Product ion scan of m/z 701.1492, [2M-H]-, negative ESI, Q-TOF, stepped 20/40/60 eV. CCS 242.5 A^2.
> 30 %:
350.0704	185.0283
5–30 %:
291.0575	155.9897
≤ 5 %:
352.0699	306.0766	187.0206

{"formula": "C16H17NO6S", "precursor_ion": "C32H33N2O12S2-", "smiles": "CCOc1ccc(S(=O)(=O)Nc2ccc(OCC(=O)O)cc2)cc1", "name": "2-[4-(4-ethoxybenzenesulfonamido)phenoxy]acetic acid"}
